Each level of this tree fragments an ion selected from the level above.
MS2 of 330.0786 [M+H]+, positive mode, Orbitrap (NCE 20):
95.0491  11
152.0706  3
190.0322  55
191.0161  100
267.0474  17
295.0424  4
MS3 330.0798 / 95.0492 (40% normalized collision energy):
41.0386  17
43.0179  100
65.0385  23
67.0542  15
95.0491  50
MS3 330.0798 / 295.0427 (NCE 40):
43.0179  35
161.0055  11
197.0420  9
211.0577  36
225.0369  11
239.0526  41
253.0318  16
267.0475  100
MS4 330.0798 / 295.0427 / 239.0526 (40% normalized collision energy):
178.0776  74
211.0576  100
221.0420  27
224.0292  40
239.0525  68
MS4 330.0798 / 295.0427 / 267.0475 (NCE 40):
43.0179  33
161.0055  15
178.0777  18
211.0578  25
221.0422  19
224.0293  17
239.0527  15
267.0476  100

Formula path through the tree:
C17H16NO4S+, minus C11H9NO3S gives C6H7O+
C17H16NO4S+, minus H5NO gives C17H11O3S+, minus C2O2 gives C15H11OS+
C17H16NO4S+, minus H5NO gives C17H11O3S+, minus CO gives C16H11O2S+
Which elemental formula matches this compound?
C17H15NO4S
Structure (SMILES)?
Cc1ccc(CC(=O)NCc2c(C(=O)O)sc3ccccc23)o1
